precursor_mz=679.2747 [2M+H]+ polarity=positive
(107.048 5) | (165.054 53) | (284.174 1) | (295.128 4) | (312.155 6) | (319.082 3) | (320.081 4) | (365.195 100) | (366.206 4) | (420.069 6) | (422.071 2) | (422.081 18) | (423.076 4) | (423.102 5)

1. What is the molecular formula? C17H17N5O3
2. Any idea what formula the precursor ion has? C34H35N10O6+
3. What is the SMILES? c1(OC)ccc(OC)cc1C(=O)Nc1ccc(C)c(-n2cnnn2)c1
4. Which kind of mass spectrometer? Bruker timsTOF Pro 2
5. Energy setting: 60 eV
6. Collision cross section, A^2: 251.3
